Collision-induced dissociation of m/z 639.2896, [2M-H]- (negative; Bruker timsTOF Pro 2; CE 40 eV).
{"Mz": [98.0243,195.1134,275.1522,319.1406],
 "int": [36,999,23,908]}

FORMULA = C15H20N4O4
SMILES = O=C(O)Cn1ccc(NC(=O)C2CC(=O)N(C3CCCC3)C2)n1
